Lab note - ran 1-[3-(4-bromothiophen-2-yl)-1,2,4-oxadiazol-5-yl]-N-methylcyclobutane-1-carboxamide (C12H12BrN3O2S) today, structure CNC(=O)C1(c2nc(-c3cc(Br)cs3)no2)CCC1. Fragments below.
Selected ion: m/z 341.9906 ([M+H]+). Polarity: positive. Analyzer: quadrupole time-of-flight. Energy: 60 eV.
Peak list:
<pre>
69.057:10.9 C4H7N+;
84.082:100.0 C5H10N+;
91.055:12.8;
105.044:8.5 C6H5N2+;
112.077:80.3 C6H10NO+;
122.019:8.0;
130.053:20.1;
148.021:16.6;
175.034:45.1 C9H7N2S+;
178.019:13.7;
186.908:27.1;
200.912:33.8 C5H2BrN2S+
</pre>
Ion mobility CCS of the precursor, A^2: 171.7
